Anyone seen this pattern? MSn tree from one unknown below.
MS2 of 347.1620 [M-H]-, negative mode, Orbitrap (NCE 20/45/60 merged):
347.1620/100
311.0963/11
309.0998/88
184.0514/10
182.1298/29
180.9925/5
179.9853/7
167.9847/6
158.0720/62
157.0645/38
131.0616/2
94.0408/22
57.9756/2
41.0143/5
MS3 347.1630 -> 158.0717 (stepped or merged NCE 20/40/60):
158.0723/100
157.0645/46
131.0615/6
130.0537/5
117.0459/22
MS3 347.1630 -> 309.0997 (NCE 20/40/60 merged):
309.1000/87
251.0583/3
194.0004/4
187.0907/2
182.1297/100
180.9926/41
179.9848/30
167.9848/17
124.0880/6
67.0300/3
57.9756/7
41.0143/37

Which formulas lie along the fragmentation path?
C19H19N6O- -(C10H11N3O)-> C9H8N3-
C19H19N6O- -(H8NO)-> C19H11N5-
{"formula": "C19H20N6O", "smiles": "C(=O)(Nc1ccc(-c2cnc[nH]2)cc1)C1CCN(c2cnccn2)CC1"}
